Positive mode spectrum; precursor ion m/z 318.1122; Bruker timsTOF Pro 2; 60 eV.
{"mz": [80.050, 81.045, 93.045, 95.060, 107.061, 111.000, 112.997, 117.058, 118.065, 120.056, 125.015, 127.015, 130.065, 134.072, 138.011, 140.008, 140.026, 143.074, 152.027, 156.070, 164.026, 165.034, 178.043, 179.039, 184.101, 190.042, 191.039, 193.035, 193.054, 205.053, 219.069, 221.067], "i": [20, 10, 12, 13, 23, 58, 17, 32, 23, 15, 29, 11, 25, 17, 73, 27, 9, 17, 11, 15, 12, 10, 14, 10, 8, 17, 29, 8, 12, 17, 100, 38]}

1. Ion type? [M+H]+
2. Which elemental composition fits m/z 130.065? C9H8N+
3. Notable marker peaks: 125.015 = chlorobenzyl
4. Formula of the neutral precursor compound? C15H16ClN5O
5. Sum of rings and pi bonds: 10
6. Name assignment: 6-[4-(4-chlorophenyl)piperazin-1-yl]pyrazine-2-carboxamide
7. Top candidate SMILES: NC(=O)c1cncc(N2CCN(c3ccc(Cl)cc3)CC2)n1
